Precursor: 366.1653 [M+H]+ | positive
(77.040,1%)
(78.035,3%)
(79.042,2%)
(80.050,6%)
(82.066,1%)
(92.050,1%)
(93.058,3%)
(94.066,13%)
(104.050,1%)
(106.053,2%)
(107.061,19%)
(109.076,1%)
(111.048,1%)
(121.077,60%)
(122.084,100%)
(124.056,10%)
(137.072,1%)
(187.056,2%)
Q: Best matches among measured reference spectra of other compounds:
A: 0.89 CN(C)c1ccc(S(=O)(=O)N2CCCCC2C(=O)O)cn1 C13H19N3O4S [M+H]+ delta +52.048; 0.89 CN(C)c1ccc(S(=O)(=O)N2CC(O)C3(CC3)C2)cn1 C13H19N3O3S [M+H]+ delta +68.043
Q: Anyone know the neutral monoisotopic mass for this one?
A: 365.1573
Q: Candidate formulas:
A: C12H24ClN7O4 (+0.5 ppm), C18H24FN3O2S (+1.9 ppm), C13H24F5N3OS (+5.5 ppm), C18H21F2N3O3 (+8.0 ppm); 71 CHNOPSFCl formulas within 10 ppm
Q: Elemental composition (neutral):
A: C18H24FN3O2S
Q: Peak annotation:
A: 124.056 C7H7FN+, 107.061 C6H7N2+
Q: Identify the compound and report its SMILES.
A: O=S(=O)(c1ccc(N(C)C)nc1)N(CC(C)(C)C)c1ccc(F)cc1
Q: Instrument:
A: Bruker timsTOF Pro 2
Q: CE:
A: 60 eV
Q: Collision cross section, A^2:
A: 188.7
